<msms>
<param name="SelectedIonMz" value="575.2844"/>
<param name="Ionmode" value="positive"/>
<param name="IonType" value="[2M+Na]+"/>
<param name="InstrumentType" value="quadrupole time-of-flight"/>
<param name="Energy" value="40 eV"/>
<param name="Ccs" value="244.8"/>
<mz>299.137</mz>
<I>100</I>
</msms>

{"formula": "C15H20N2O3", "rdbe": "7"}
